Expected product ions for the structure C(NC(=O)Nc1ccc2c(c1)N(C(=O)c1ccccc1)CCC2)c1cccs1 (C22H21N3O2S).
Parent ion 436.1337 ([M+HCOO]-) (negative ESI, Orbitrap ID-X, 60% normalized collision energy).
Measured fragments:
44.9977 (50), 144.0447 (4), 145.0764 (4), 223.0868 (35), 223.1234 (9), 233.1075 (10), 249.1024 (9), 251.1180 (100)
